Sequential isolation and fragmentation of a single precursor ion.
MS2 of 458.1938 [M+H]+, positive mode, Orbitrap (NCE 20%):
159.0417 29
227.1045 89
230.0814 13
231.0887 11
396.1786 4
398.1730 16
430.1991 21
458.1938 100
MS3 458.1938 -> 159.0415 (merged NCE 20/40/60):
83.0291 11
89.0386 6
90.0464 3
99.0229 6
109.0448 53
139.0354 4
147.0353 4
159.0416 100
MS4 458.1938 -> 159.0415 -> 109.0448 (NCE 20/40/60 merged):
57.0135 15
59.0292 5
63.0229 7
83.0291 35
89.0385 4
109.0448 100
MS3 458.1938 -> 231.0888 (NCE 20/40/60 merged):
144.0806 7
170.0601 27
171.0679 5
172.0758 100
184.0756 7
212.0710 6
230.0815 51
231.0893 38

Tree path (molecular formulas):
C26H27F3NO3+ -(C18H21NO3)-> C8H6F3+ -(CF2)-> C7H6F+
C26H27F3NO3+ -(C13H14F3)-> C13H13NO3+
FORMULA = C26H26F3NO3
SMILES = O=C(O)CC1CCc2c1[nH]c1ccc(OCc3ccc(C4CCCC4)c(C(F)(F)F)c3)cc21
NAME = Etrasimod
